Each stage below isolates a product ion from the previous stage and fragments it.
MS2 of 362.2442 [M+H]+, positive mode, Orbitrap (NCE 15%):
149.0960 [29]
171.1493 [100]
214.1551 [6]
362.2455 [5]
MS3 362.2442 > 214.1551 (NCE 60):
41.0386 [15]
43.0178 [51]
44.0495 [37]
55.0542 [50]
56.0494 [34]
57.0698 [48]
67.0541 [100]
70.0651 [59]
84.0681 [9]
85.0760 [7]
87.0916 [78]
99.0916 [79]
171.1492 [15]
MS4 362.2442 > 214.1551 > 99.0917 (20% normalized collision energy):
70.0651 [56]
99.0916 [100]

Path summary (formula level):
C20H32N3O3+ -(C10H12O)-> C10H20N3O2+ -(C5H9NO2)-> C5H11N2+
Question: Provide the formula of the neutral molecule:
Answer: C20H31N3O3
Question: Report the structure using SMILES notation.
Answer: COc1ccc(C)cc1C(C)NC(=O)N1CCN(C2CCOCC2)CC1
